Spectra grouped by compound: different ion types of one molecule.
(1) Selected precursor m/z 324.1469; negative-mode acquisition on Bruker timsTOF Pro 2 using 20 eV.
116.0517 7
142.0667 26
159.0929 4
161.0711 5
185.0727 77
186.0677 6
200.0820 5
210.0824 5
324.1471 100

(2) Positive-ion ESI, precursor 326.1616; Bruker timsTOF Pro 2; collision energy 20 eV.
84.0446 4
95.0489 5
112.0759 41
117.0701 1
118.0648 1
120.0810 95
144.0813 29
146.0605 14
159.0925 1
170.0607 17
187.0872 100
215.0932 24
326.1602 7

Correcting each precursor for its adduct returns 325.1542 from 324.1469 as [M-H]-; 325.1543 from 326.1616 as [M+H]+.
Q: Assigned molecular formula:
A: C17H19N5O2
Q: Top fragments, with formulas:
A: from the [M-H]- precursor, 200.0820 C11H10N3O-; 186.0677 C10H8N3O-; 185.0727 C11H9N2O-; 142.0667 C10H8N-; 116.0517 C8H6N-
Q: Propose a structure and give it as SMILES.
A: CC(NC(=O)C=C1CCC1)c1ccc(-n2cc(C(N)=O)nn2)cc1
